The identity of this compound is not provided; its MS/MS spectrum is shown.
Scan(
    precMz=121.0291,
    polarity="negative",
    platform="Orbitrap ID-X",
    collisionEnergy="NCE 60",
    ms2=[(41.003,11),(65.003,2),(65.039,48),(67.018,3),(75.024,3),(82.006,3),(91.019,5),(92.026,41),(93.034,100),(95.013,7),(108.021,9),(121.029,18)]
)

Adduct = [M-H]-
Neutral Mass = 122.0368
Fragments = 93.034 C6H5O-, 92.026 C6H4O-, 91.019 C6H3O-, 75.024 C6H3-, 65.039 C5H5-
Neutral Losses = CO (carbon monoxide) to 93.034; CH2O (formaldehyde) to 91.019
Formula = C7H6O2
Rdbe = 5
Groups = aldehyde, phenol, benzene ring
Smiles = O=Cc1cccc(O)c1
Name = 3-hydroxybenzaldehyde
